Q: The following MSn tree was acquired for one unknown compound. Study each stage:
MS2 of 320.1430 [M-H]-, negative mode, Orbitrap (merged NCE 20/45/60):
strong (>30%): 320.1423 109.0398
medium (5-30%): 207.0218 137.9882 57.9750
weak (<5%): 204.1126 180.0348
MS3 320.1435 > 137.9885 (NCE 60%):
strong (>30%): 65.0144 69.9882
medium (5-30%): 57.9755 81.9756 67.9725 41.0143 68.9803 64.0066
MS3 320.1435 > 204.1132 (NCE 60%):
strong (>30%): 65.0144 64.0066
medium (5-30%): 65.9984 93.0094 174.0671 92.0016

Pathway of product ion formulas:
C16H22N3O2S- -(C11H20NO)-> C5H2N2OS-
{"formula": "C16H23N3O2S", "smiles": "CCC1CCCCN1C(=O)Cc1csc(NC(=O)C2CC2)n1"}
